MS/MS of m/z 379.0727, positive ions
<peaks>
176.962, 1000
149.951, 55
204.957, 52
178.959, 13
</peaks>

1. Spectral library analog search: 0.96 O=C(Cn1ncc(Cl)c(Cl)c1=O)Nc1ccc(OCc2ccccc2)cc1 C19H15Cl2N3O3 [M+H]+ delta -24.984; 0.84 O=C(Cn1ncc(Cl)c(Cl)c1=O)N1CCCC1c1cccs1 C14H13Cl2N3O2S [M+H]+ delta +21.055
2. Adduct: [M+H]+
3. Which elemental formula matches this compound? C17H16Cl2N4O2
4. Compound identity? N-(2-cyanoethyl)-2-(4,5-dichloro-6-oxo-1,6-dihydropyridazin-1-yl)-N-(3,5-dimethylphenyl)acetamide
5. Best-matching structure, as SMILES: Cc1cc(C)cc(N(CCC#N)C(=O)Cn2ncc(Cl)c(Cl)c2=O)c1
6. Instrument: Bruker timsTOF Pro 2
7. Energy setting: 40 eV
8. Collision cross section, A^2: 182.2
